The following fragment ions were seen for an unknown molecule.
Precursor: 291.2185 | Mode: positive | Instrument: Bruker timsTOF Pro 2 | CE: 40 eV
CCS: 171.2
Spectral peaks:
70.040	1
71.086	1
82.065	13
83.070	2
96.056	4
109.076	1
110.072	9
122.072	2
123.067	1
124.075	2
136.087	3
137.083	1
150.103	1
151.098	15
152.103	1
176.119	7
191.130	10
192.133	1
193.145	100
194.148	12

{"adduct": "[M+H]+", "fragments": "193.145 C10H17N4+; 151.098 C7H11N4+; 82.065 C5H8N+", "formula": "C16H26N4O", "rdbe": "6", "groups": "amide, piperidine", "smiles": "CC(C)(C)CC(=O)N1CCC(c2nncn2C2CC2)CC1"}
